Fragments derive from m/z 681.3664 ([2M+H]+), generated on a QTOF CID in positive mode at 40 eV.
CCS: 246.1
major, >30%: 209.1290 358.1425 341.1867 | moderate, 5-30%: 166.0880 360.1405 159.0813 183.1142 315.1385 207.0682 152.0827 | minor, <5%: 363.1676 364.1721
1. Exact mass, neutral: 340.1787
2. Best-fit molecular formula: C20H24N2O3
3. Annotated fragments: 341.1867 C20H25N2O3+; 209.1290 C11H17N2O2+; 183.1142 C9H15N2O2+; 166.0880 C9H12NO2+; 159.0813 C11H11O+
4. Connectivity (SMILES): Cc1c(C(C)NC(=O)N2CC3CC4CC3C2C4O)oc2ccccc12
5. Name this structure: 2-hydroxy-N-[(1R)-1-(3-methyl-1-benzofuran-2-yl)ethyl]-4-azatricyclo[4.2.1.0,3,7]nonane-4-carboxamide
